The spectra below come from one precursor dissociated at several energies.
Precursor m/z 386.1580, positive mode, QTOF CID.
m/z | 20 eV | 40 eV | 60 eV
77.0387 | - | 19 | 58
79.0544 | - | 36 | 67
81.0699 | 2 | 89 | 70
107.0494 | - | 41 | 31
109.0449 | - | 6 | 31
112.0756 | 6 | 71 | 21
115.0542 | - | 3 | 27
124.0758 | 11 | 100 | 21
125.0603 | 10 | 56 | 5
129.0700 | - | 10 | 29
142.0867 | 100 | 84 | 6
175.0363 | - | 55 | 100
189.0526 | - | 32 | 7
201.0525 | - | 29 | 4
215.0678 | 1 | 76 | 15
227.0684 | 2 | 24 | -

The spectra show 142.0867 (C7H12NO2+) as the strongest signal at low energy, with 175.0363 (C8H6F3O+) taking its place at high energy.
{"adduct": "[M+H]+", "fragments": "227.0684 C12H10F3O+, 215.0678 C11H10F3O+, 201.0525 C10H8F3O+, 189.0526 C9H8F3O+, 175.0363 C8H6F3O+, 142.0867 C7H12NO2+, 129.0700 C10H9+, 124.0758 C7H10NO+", "formula": "C19H22F3NO4", "smiles": "O=C(NC1(c2cccc(OC(F)(F)F)c2)CCOCC1)C1CC12CCOC2"}
